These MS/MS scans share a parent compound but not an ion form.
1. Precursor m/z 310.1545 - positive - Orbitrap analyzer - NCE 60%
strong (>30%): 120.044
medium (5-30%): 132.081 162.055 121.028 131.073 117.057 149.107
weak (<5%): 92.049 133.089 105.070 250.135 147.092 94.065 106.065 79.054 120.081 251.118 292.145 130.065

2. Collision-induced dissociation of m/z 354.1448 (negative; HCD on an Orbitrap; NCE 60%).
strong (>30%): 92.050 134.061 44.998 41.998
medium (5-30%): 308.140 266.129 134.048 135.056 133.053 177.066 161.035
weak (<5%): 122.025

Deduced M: 309.1472 from 310.1545 as [M+H]+; 309.1466 from 354.1448 as [M+HCOO]-.
Anyone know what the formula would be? C18H19N3O2
Formula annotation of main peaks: from the [M+HCOO]- precursor, 308.140 C18H18N3O2-, 266.129 C16H16N3O-, 134.061 C8H8NO-, 92.050 C6H6N-, 41.998 CNO-
Structural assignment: CC(=O)Nc1ccc(C(=O)NCc2ccc(C3CC3)nc2)cc1
State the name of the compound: N-[(6-cyclopropylpyridin-3-yl)methyl]-4-acetamidobenzamide
